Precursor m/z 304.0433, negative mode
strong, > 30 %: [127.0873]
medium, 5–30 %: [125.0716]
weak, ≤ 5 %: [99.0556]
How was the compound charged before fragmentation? [M-H]-. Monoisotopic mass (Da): 305.0504. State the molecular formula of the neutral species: C10H15N3O4S2. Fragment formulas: 127.0873 C6H11N2O-; 125.0716 C6H9N2O-; 99.0556 C4H7N2O-. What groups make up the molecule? amide, sulfonamide, pyrrolidine, thiazole. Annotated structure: CNC(=O)C1CCCN1S(=O)(=O)c1sc(=O)[nH]c1C. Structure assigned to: N-methyl-1-[(4-methyl-2-oxo-2,3-dihydro-1,3-thiazol-5-yl)sulfonyl]pyrrolidine-2-carboxamide. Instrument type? Bruker timsTOF Pro 2. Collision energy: 40 eV. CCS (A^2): 162.6.
